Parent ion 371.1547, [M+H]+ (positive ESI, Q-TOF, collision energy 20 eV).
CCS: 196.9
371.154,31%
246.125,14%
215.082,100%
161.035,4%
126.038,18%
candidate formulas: C19H22N4O2S (+2.9 ppm), C14H25F6O2P (-6.0 ppm), C16H23F5N2S (-7.5 ppm), C13H27ClN4O4S (+8.8 ppm); 91 CHNOPSFCl formulas within 10 ppm
formula: C19H22N4O2S
fragments: 246.125 C13H16N3O2+; 215.082 C12H11N2O2+; 161.035 C8H5N2O2+; 126.038 C6H8NS+
smiles: Cc1csc(CCN(C)C(=O)c2ccc3c(c2)[nH]c(=O)n3CC2CC2)n1
